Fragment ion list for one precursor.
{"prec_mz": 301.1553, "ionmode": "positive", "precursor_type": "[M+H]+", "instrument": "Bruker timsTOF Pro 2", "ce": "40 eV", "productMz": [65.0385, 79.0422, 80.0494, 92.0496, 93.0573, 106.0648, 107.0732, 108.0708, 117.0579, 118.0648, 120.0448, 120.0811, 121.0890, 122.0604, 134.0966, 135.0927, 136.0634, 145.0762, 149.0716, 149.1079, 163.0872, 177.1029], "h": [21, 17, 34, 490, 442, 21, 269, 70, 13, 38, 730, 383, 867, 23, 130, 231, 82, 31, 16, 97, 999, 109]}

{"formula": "C17H20N2O3", "smiles": "COc1ccccc1OC(C)CNC(=O)c1cccnc1C"}
